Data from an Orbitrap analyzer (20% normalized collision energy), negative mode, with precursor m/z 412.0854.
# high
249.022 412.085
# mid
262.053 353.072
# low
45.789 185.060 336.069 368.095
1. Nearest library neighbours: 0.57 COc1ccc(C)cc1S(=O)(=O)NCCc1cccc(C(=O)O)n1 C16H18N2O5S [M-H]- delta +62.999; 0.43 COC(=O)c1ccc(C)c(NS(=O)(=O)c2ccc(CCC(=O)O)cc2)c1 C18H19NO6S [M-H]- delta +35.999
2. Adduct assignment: [M-H]-
3. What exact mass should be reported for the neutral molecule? 413.0933
4. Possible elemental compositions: C21H19NO6S (-1.5 ppm), C12H21FN5O6PS (-1.8 ppm), C13H21ClFN5O5S (-2.2 ppm), C21H16FNO7 (+3.9 ppm); 111 CHNOPSFCl formulas within 5 ppm
5. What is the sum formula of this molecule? C21H19NO6S
6. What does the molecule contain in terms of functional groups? carboxylic acid; methoxy; sulfonamide; benzene ring
7. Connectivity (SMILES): COc1ccccc1Oc1ccc(S(=O)(=O)NCc2ccc(C(=O)O)cc2)cc1
